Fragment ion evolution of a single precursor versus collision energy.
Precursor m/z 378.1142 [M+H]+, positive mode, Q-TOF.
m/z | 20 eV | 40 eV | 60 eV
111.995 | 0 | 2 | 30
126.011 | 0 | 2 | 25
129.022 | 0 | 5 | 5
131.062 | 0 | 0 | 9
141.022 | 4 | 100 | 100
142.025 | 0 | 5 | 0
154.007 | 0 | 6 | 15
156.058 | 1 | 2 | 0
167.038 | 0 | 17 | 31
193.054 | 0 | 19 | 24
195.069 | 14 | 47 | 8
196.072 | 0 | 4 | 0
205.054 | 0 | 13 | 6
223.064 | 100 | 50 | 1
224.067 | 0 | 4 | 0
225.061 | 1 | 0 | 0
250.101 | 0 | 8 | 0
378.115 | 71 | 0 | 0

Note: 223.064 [C11H12ClN2O+] is the top peak at low CE, replaced by 141.022 [C6H6ClN2+] once the energy is high.
Fragments	223.064 C11H12ClN2O+, 205.054 C11H10ClN2+, 195.069 C10H12ClN2+, 167.038 C8H8ClN2+, 154.007 C7H5ClNO+, 141.022 C6H6ClN2+, 126.011 C6H5ClN+, 111.995 C5H3ClN+
Formula	C19H21Cl2N3O
Smiles	c1(Cl)ccccc1N(CC)C(=O)C1CCN(c2ccc(Cl)cn2)CC1
